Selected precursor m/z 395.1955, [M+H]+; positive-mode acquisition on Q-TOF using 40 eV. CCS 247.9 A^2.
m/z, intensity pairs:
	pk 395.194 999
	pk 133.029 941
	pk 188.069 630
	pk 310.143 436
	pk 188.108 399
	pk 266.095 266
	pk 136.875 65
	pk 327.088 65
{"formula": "C23H26N2O4", "smiles": "COc1cc2c(cc1OC)CCN(C(=O)c1cccc(C(=O)NC3CC3)c1)CC2", "name": "N-cyclopropyl-3-(7,8-dimethoxy-2,3,4,5-tetrahydro-1H-3-benzazepine-3-carbonyl)benzamide"}
